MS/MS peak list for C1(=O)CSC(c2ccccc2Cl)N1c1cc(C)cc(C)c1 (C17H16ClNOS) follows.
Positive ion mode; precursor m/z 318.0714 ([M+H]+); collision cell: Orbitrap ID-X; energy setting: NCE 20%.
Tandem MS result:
strong (>30%): 318.072 [C17H17ClNOS+]
medium (5-30%): 154.972 [C7H4ClS+] 244.089 [C15H15ClN+] 178.069 [C10H12NS+] 132.081 [C9H10N+] 206.063 [C11H12NOS+]
weak (<5%): 125.015 [C7H6Cl+] 148.076 [C9H10NO+]
